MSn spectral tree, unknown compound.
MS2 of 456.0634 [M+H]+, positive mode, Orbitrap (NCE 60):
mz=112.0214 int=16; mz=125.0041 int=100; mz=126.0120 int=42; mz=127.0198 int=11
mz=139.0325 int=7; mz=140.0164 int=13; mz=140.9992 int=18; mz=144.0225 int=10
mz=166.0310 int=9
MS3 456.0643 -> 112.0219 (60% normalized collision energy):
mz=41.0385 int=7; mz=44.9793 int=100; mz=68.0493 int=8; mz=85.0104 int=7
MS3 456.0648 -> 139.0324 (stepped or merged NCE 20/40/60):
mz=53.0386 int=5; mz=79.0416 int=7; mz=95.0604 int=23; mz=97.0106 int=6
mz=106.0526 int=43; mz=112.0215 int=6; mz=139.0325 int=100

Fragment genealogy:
C16H18N5O7S2+ -(C11H12N4O7S)-> C5H6NS+
Chemical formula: C16H17N5O7S2. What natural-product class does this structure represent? Amino acids and Peptides; β-lactams. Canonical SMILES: O=C(NC1C(=O)N2C(C(=O)O)=C(COC(C)=O)CSC12)C(=NOC)c1csc(N)n1. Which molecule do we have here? cefotaxime. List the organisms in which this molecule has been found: Melodinus khasianus, Melodinus cochinchinensis.
